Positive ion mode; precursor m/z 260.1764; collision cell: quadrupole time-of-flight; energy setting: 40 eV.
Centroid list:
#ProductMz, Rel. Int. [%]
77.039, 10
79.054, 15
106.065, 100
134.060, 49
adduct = [M+H]+
formula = C15H21N3O
smiles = Cc1ccc(C(=O)N(C2CC2)C2CCNC2)c(C)n1
name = N-cyclopropyl-2,6-dimethyl-N-(pyrrolidin-3-yl)pyridine-3-carboxamide
